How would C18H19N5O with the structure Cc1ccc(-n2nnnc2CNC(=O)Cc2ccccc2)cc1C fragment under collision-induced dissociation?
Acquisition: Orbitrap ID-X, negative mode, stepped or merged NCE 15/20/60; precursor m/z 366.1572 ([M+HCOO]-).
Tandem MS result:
mass/charge = 42.009 44.998 145.076 202.109 277.134 320.152
Height = 15 44 38 2 2 100
ann = - - - [C10H12N5-] - [C18H18N5O-]
